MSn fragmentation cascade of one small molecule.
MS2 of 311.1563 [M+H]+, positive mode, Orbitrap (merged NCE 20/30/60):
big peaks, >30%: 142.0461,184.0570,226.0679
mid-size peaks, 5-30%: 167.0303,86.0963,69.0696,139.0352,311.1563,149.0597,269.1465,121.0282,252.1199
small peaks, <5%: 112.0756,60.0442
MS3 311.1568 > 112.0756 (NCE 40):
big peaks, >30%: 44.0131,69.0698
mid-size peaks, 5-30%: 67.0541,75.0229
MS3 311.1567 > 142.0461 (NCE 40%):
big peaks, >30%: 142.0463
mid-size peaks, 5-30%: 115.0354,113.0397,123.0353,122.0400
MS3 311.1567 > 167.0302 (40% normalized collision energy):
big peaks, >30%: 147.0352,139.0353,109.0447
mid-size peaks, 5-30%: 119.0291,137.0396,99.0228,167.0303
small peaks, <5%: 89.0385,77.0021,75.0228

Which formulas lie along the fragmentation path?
C16H21F2N2O2+ -(C10H11F2NO)-> C6H10NO+
C16H21F2N2O2+ -(C9H15NO2)-> C7H6F2N+
C16H21F2N2O2+ -(C7H16N2O)-> C9H5F2O+
{"formula": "C16H20F2N2O2", "smiles": "CC(=O)NC(CC(=O)NC1CCCC1)c1c(F)cccc1F"}
